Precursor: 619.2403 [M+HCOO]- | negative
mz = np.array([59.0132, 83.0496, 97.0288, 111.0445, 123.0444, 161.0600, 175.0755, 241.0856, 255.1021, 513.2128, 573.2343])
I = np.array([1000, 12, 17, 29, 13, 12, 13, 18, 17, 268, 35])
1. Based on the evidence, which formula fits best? C30H38O11
2. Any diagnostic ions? 59.0132 = acetate or sugar cross-ring ion
3. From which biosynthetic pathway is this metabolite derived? Terpenoids; Triterpenoids
4. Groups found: ester, ketone, alcohol, furan, steroid-type tetracycle
5. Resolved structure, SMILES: CC(=O)OC1CC(O)C23COC(O)C1(C)C2CC(O)C1(C)C2C(=O)CC(c4ccoc4)C2(C)C(OC(C)=O)C(=O)C13
6. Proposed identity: Isochuanliansu
7. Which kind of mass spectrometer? Orbitrap ID-X
8. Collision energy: stepped or merged NCE 15/20/60
